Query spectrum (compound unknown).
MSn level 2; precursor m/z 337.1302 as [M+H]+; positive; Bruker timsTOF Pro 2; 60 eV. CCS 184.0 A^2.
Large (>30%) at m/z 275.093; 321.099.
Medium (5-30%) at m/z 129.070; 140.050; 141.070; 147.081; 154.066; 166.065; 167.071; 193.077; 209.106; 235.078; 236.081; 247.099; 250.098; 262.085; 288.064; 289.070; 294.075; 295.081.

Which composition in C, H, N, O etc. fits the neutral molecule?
C18H16N4O3
Report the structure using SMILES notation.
CC(C)c1ccc(-c2cc3nc4c(=O)[nH]c(=O)n(C)c4nc3o2)cc1
